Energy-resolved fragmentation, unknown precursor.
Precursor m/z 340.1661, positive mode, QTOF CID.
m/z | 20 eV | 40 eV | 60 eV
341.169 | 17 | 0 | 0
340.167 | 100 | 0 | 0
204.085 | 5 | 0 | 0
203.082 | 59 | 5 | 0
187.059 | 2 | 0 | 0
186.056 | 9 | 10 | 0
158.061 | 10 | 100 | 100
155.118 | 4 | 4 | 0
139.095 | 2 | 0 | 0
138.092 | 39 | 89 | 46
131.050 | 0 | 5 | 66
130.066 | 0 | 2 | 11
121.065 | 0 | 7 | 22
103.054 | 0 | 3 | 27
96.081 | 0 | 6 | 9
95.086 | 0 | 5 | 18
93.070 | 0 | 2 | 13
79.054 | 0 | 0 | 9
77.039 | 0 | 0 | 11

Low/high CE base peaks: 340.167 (C19H22N3O3+) / 158.061 (C10H8NO+).
adduct	[M+H]+
fragments	203.082 C11H11N2O2+, 158.061 C10H8NO+, 138.092 C8H12NO+, 130.066 C9H8N+, 121.065 C8H9O+, 103.054 C8H7+, 95.086 C7H11+, 93.070 C7H9+
formula	C19H21N3O3
smiles	O=C1CC2(NC(=O)Cc3cc4ccccc4c(=O)[nH]3)CCCCC2N1
